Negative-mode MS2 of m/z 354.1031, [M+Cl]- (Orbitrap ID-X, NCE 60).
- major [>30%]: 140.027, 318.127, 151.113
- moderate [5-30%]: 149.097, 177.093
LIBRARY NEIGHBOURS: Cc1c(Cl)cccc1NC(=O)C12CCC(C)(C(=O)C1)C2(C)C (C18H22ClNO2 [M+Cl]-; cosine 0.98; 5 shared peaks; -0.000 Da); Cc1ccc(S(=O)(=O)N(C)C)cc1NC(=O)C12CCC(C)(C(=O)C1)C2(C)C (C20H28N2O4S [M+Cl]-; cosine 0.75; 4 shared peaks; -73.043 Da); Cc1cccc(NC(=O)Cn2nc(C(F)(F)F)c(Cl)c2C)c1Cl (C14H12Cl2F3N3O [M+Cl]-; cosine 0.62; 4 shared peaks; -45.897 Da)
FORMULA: C18H22ClNO2
SMILES: Cc1ccc(NC(=O)C23CCC(C)(C(=O)C2)C3(C)C)cc1Cl
